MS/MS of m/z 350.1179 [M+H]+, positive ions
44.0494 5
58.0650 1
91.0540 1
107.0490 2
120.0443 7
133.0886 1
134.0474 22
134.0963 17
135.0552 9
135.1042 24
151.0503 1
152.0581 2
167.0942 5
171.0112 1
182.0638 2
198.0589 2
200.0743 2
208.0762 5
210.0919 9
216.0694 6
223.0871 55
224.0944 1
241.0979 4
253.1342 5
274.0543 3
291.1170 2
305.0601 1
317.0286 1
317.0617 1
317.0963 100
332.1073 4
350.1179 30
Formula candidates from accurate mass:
C24H15NO2 (+1.0 ppm), C11H22F2NO7P (+1.2 ppm), C13H26ClF2NOS2 (-1.8 ppm), C16H19N3O4S (+2.9 ppm), C19H16ClN5 (+3.4 ppm); 44 CHNOPSFCl formulas within 5 ppm
Which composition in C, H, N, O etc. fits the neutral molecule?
C16H19N3O4S
What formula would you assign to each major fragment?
317.0963 C16H17N2O3S+; 135.1042 C9H13N+; 134.0474 C7H6N2O+
Compound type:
Benzenoids > Benzene and substituted derivatives > Benzenesulfonamides
Structural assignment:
n1(S(=O)(=O)c2ccc(CN(C)C)cc2)ccc(C=CC(=O)NO)c1
Best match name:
Resminostat
Instrument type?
Orbitrap ID-X
Energy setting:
NCE 20%
